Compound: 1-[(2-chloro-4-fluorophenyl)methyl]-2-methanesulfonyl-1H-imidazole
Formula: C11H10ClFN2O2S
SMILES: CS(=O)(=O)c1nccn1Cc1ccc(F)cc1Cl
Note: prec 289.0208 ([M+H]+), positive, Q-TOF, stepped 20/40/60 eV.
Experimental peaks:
83.030:30 107.030:117[C7H4F+] 108.037:80[C7H5F+] 116.991:32 143.006:999[C7H5ClF+]
Collision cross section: 155.4
